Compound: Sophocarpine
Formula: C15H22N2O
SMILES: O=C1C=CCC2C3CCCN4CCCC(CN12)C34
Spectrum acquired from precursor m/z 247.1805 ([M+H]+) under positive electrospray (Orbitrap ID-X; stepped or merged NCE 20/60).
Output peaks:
Intense: 136.1122 / 247.1809
Moderate: 96.0808 / 150.1278 / 179.1545 / 245.1652
Faint: 44.0496 / 98.0964 / 108.0808
